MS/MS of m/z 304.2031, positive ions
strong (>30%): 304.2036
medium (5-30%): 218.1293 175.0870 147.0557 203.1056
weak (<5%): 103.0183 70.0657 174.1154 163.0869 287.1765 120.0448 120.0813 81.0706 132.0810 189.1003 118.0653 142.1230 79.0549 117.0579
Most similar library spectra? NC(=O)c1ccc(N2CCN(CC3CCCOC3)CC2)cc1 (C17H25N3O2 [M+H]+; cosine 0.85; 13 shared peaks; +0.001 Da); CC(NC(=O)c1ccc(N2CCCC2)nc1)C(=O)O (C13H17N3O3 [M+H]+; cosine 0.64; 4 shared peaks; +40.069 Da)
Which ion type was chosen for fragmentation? [M+H]+
Exact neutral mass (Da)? 303.1947
Give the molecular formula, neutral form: C17H25N3O2
Which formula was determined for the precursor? C17H26N3O2+
Contained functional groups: amide; tertiary amine; aniline nitrogen; benzene ring; piperazine
Enter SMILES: NC(=O)c1ccc(N2CCN(CCC3CCCO3)CC2)cc1
MS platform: Bruker timsTOF Pro 2
Energy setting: 20/40/60 eV combined
